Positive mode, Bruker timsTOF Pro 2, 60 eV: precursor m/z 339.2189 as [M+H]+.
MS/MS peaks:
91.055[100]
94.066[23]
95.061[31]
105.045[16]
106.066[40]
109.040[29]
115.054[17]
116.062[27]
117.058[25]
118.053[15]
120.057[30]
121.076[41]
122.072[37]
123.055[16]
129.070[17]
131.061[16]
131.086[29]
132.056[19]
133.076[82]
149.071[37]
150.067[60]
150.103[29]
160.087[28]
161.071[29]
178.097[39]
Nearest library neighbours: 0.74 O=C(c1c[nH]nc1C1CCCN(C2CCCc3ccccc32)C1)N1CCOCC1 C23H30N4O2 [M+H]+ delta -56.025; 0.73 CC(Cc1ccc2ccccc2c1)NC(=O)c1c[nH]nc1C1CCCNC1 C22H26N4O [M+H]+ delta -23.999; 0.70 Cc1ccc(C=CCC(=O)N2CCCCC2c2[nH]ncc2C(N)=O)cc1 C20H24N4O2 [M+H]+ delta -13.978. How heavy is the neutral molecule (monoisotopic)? 338.2107. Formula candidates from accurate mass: C19H31ClN2O (-2.6 ppm), C20H26N4O (+2.8 ppm), C13H23FN10 (+7.4 ppm); 24 CHNOPSFCl formulas within 10 ppm. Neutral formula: C20H26N4O. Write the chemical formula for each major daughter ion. 150.067 C7H8N3O+; 133.076 C8H9N2+; 91.055 C7H7+. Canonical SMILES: CN(C(=O)c1c[nH]nc1C1CCCNC1)C1CC(c2ccccc2)C1.
